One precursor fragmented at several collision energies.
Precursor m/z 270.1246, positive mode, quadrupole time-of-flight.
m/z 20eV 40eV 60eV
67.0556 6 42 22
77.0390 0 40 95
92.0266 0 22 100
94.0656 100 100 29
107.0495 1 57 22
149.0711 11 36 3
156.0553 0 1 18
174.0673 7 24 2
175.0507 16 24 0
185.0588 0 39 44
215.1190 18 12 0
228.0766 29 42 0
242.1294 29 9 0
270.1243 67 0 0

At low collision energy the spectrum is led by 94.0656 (C6H8N+); at high energy, 92.0266 (C4H2N3+) takes over.
Which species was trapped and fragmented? [M+H]+. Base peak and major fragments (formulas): 242.1294 C14H16N3O+, 228.0766 C12H10N3O2+, 215.1190 C13H15N2O+, 175.0507 C9H7N2O2+, 156.0553 C9H6N3+, 149.0711 C8H9N2O+, 107.0495 C7H7O+, 94.0656 C6H8N+. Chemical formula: C15H15N3O2. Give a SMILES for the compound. COc1cccc(-c2noc(C3(C#N)CCCC3)n2)c1.
